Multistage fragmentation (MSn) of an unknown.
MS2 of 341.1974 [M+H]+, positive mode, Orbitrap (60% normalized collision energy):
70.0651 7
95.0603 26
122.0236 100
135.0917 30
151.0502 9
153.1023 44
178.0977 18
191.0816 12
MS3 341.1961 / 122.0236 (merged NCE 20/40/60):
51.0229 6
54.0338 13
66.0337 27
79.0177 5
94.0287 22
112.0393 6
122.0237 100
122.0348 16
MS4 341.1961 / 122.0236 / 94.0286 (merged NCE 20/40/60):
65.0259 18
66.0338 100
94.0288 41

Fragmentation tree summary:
C19H25N4O2+, minus C13H21N3 gives C6H4NO2+, minus CO gives C5H4NO+
Q: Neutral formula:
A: C19H24N4O2
Q: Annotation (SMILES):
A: Cc1cnn(CC2CN(C(=O)c3ccc(OC4CCCC4)nc3)C2)c1
